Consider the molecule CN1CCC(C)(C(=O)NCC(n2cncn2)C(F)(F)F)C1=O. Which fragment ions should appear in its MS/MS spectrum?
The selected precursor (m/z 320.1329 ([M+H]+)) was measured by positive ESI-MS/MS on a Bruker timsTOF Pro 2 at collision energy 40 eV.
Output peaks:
m/z | RelativeIntensity | label
---: | ---: | ---:
112.0767 | 1.000 | C6H10NO+
251.1012 | 0.980 | C10H14F3N2O2+
194.0801 | 0.673 | C8H11F3NO+
164.0442 | 0.534 | C5H5F3N3+
84.0817 | 0.146 | C5H10N+
245.1024 | 0.136 | 
139.0877 | 0.092 | 
110.0219 | 0.072 | C3H3F3N+
